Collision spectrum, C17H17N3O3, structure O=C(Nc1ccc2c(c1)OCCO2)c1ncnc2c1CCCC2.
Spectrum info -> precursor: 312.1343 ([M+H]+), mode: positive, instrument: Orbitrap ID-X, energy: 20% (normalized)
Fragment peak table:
peak_list = {133.0755: 3, 161.0704: 3, 294.1237: 51, 312.1342: 100}
